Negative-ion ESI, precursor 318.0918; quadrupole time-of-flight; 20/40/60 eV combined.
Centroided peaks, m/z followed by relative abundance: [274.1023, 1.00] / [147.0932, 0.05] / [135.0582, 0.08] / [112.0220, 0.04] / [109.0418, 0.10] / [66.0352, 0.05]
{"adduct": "[M-H]-", "neutral_mass": "319.0991", "precursor_ion": "C15H16N3O3S-", "neutral_losses": "CO2 (carbon dioxide) to 274.1023", "formula": "C15H17N3O3S", "rdbe": "9", "groups": "carboxylic acid; amide; piperidine; thiazole", "smiles": "Cc1nc(C2CCN(C(=O)c3ccc[nH]3)CC2)sc1C(=O)O", "name": "4-methyl-2-[1-(1H-pyrrole-2-carbonyl)piperidin-4-yl]-1,3-thiazole-5-carboxylic acid"}
